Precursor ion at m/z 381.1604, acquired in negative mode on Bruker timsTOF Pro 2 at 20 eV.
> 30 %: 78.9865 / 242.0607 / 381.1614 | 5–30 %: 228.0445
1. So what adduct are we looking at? [M-H]-
2. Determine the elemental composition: C17H26N4O4S
3. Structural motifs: amide, sulfonamide, pyrimidine
4. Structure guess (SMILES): CC1CCCCC1NC(=O)Cn1cnc2c(c1=O)CCN(S(C)(=O)=O)C2
5. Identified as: 2-{7-methanesulfonyl-4-oxo-3H,4H,5H,6H,7H,8H-pyrido[3,4-d]pyrimidin-3-yl}-N-(2-methylcyclohexyl)acetamide
